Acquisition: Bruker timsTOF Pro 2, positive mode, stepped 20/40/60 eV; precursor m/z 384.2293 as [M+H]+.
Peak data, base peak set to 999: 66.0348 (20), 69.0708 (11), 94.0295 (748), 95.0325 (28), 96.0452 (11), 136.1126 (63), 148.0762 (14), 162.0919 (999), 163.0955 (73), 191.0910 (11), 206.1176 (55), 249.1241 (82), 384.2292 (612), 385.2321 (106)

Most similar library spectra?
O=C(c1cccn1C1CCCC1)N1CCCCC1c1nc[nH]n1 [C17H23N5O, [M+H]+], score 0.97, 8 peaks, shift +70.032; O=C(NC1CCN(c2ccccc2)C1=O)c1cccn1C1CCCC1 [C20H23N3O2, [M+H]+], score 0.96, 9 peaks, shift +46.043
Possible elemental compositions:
C22H29N3O3 (+3.0 ppm), C16H31F2N3O5 (-3.0 ppm), C22H32ClF2N (+7.5 ppm), C14H28F3N7O2 (-9.5 ppm); 46 CHNOPSFCl formulas within 10 ppm
Give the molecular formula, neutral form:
C22H29N3O3
Which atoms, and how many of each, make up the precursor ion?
C22H30N3O3+
Assign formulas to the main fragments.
249.1241 C13H17N2O3+; 206.1176 C12H16NO2+; 162.0919 C10H12NO+; 136.1126 C9H14N+; 94.0295 C5H4NO+
Which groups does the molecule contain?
amide; methoxy; aniline nitrogen; benzene ring; pyrrolidine
Any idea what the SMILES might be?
c1(OC)cc(OC)cc(N2CCC(NC(=O)c3cccn3C3CCCC3)C2)c1
